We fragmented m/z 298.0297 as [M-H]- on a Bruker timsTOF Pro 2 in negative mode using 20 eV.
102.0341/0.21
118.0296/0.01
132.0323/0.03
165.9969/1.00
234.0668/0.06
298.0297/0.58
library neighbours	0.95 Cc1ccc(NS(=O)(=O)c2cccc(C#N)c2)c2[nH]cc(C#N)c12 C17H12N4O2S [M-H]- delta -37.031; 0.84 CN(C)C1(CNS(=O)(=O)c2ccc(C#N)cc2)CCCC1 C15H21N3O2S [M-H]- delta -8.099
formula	C14H9N3O3S
fragments	165.9969 C7H4NO2S-; 132.0323 C7H4N2O-; 102.0341 C7H4N-
smiles	N#Cc1cccc(S(=O)(=O)Nc2noc3ccccc23)c1
